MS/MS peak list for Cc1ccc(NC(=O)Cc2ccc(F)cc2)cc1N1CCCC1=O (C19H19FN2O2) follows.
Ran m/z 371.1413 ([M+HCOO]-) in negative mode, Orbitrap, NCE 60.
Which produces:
- LARGE [above 30% of base peak]: 44.998,109.045
- MEDIUM [5-30%]: 135.024,189.102
- SMALL [below 5%]: 153.035,187.087
